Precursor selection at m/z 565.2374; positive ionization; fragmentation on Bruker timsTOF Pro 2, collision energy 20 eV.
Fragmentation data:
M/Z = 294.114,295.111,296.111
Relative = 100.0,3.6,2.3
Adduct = [2M+Na]+
Formula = C13H21NO3S
Fragments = 294.114 C13H21NNaO3S+
Groups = methoxy, sulfonamide, benzene ring
Name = 2-methoxy-N-(2-methyl-1-phenylpropyl)ethane-1-sulfonamide
Smiles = COCCS(=O)(=O)NC(c1ccccc1)C(C)C
